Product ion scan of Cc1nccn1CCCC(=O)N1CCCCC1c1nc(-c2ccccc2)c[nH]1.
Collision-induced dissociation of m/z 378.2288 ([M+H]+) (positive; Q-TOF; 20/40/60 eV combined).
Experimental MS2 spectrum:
>30% | 211.123 [C14H15N2+]; 296.176 [C18H22N3O+]; 378.229 [C22H28N5O+]
5-30% | 118.065 [C8H8N+]; 138.092 [C8H12NO+]; 157.077 [C10H9N2+]; 183.092 [C12H11N2+]; 195.092 [C13H11N2+]
<5% | 91.054; 145.077 [C9H9N2+]; 159.092 [C10H11N2+]; 182.084 [C12H10N2+]; 196.098 [C13H12N2+]; 209.107 [C14H13N2+]
Ion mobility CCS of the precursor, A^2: 183.4
